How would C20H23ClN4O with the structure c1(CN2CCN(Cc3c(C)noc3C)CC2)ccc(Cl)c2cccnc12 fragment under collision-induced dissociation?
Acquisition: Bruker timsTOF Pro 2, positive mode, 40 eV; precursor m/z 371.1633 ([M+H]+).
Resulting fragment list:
Dominant	110.060 [C6H8NO+] 176.027 [C10H7ClN+]
Intermediate	68.050 [C4H6N+] 84.069 [C4H8N2+] 262.109 [C14H17ClN3+]
Minor	85.076 [C4H9N2+] 141.058 [C10H7N+]
CCS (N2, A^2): 192.5
